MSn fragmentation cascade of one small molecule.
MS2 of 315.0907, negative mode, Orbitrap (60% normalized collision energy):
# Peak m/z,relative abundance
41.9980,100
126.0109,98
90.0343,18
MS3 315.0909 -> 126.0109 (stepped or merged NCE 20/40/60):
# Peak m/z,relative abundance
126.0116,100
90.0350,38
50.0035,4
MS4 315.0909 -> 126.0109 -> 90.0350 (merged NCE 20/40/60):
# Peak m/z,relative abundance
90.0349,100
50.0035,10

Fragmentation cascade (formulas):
C17H16ClN2O2- -(C11H11NO2)-> C6H5ClN- -(ClH)-> C6H4N-
{"adduct": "[M-H]-", "formula": "C17H17ClN2O2", "smiles": "O=C(NCC1(O)CCc2ccccc21)Nc1ccccc1Cl"}
